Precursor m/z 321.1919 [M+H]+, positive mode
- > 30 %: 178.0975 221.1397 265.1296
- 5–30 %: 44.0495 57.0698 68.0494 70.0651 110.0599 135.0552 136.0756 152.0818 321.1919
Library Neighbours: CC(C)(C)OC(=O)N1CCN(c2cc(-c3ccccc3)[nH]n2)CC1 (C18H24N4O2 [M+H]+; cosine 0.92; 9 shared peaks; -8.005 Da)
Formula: C16H24N4O3
Fragments: 265.1296 C12H17N4O3+; 221.1397 C11H17N4O+; 178.0975 C9H12N3O+; 152.0818 C7H10N3O+; 135.0552 C7H7N2O+; 110.0599 C6H8NO+; 70.0651 C4H8N+; 44.0495 C2H6N+
Smiles: CC(C)(C)OC(=O)N1CCN(c2nc(C3CC3)cc(=O)[nH]2)CC1
Instrument: Orbitrap ID-X, MSn scans merged into one pseudo-MS2
Collision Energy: merged NCE 15/20/40/60
